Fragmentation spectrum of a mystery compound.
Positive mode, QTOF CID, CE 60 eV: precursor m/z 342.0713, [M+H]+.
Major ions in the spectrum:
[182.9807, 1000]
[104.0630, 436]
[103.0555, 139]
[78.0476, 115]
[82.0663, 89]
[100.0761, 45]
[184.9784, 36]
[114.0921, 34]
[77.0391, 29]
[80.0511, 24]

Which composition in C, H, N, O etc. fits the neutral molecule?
C15H20BrNO3
Identify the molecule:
2-(4-bromo-2-methylphenyl)-1-[(2S,4S)-2-(hydroxymethyl)-4-methoxypyrrolidin-1-yl]ethan-1-one
Suggested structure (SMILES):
COC1CC(CO)N(C(=O)Cc2ccc(Br)cc2C)C1
